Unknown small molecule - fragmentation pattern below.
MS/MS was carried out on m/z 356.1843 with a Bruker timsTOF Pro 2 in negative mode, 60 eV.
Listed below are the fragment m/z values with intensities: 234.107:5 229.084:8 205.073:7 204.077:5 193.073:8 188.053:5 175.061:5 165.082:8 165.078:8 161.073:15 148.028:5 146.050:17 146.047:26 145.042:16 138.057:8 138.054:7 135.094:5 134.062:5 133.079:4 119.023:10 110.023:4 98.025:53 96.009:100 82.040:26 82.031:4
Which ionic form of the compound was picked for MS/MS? [M-H]-
Exact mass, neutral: 357.1913
Looking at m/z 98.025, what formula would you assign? C4H4NO2-
Which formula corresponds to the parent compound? C17H23N7O2
Double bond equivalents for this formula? 10
Any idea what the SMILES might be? C(NC(=O)C1CC(=O)N(C2CC2)C1c1cnn(C)c1C)c1cnnn1C
